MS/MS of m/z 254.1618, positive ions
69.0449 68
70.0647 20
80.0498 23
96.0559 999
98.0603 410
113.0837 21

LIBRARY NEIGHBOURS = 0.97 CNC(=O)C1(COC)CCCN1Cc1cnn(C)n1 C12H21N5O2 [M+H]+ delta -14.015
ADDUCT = [M+H]+
CANDIDATE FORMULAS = C11H19N5O2 (+2.6 ppm), C9H24N3O3P (-4.0 ppm), C10H24ClN3O2 (-4.7 ppm), C6H20ClN9 (+5.9 ppm), C10H23NO6 (+7.8 ppm); 6 CHNOPSFCl formulas within 10 ppm
FORMULA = C11H19N5O2
FRAGMENTS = 98.0603 C5H8NO+, 96.0559 C4H6N3+, 69.0449 C3H5N2+
GROUPS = amide, methoxy, tertiary amine, pyrrolidine
SMILES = COCC1(C(N)=O)CCCN1Cc1cnn(C)n1
INSTRUMENT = Bruker timsTOF Pro 2
COLLISION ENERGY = 60 eV
CCS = 155.8
